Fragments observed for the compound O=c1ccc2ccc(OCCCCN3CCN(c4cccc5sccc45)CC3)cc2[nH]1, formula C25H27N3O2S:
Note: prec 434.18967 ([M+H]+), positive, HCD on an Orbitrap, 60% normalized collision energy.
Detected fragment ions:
55.05418:46[C4H7+] 56.04945:142[C3H6N+] 70.06503:89[C4H8N+] 84.08070:78[C5H10N+] 98.09635:999[C6H12N+] 146.06000:41[C9H8NO+] 162.05484:45[C9H8NO2+] 174.03720:43[C10H8NS+] 174.05516:35[C10H8NO2+] 176.05287:74[C10H10NS+] 188.05275:27[C11H10NS+] 273.14172:233[C16H21N2S+]
